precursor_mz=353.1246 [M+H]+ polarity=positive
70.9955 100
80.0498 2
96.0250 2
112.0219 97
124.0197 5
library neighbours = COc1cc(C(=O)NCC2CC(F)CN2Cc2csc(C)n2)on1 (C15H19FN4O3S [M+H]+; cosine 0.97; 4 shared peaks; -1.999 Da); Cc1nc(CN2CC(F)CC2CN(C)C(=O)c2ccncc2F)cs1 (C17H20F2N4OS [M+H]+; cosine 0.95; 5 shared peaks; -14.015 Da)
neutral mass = 352.1169
formula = C16H18F2N4OS
smiles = Cc1nc(CN2CC(F)CC2CNC(=O)c2ccncc2F)cs1
instrument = Bruker timsTOF Pro 2
collision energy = 60 eV
ccs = 178.2
